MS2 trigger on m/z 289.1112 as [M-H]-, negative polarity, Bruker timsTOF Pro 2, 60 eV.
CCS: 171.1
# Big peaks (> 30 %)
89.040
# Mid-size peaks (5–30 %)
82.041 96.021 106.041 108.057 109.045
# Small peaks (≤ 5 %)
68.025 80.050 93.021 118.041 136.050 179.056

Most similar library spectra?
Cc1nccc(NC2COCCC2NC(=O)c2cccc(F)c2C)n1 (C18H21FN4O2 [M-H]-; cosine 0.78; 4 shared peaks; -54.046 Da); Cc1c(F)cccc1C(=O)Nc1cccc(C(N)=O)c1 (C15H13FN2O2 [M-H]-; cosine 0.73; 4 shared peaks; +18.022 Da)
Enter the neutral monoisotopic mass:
290.1179
MolecularFormula:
C14H15FN4O2
Q: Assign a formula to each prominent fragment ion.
109.045 C7H6F-, 108.057 C5H6N3-, 106.041 C5H4N3-, 96.021 C3H2N3O-, 89.040 C7H5-, 82.041 C3H4N3-
Neutral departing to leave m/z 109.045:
C7H8N4O2
Molecular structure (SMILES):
Cc1cccc(C(=O)NC2CCOC2c2ncn[nH]2)c1F
Can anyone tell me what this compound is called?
2-fluoro-3-methyl-N-[(2R,3S)-2-(1H-1,2,4-triazol-5-yl)oxolan-3-yl]benzamide
